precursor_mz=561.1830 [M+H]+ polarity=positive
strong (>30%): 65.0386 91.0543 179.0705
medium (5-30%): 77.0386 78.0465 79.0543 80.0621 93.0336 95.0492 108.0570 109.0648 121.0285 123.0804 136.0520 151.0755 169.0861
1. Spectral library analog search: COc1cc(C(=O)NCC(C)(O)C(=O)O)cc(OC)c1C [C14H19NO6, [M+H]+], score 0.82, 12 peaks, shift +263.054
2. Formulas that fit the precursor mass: C16H36ClF2N6O7PS (-0.6 ppm), C26H32N4O6S2 (-1.1 ppm), C16H34Cl2F3N8O4P (-2.2 ppm), C29H28N4O6S (+4.9 ppm); 330 CHNOPSFCl formulas within 5 ppm
3. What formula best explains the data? C26H32N4O6S2
4. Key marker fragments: 91.0543 = benzyl/tropylium, 77.0386 = phenyl
5. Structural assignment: CCNS(=O)(=O)NC(=O)c1csc(CN(CCCc2ccccc2)C(=O)c2cc(OC)c(C)c(OC)c2)n1
6. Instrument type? Orbitrap ID-X, MSn scans merged into one pseudo-MS2
7. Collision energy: NCE 15/20/40/60 merged
